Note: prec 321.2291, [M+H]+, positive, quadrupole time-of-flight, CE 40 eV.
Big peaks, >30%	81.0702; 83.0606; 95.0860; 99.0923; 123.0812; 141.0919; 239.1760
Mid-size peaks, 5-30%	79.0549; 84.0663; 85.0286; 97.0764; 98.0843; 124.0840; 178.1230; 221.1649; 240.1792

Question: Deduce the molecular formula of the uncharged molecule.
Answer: C17H28N4O2
Question: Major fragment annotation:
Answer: 123.0812 C8H11O+; 99.0923 C5H11N2+; 83.0606 C4H7N2+
Question: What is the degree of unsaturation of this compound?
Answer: 6
Question: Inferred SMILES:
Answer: CC1CCC(CCC(=O)N2CCN(C)C(c3nccn3C)C2)O1
